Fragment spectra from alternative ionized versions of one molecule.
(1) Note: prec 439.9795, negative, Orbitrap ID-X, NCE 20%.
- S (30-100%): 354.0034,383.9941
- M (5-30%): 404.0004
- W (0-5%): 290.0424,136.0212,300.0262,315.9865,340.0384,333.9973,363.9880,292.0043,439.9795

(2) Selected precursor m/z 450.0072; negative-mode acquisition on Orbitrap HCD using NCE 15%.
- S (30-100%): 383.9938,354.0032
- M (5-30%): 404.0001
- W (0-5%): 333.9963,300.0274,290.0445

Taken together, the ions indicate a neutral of 405.0101 from 439.9795 as [M+Cl]-, 405.0090 from 450.0072 as [M+HCOO]-.
Formula: C16H8F5NO4S
Class: Organic oxygen compounds > Organooxygen compounds > Ethers
Smiles: C(#N)c1cc(F)cc(Oc2ccc3c(c2C(F)F)C(O)C(F)(F)S3(=O)=O)c1
Name: HIF-2alpha-IN-1
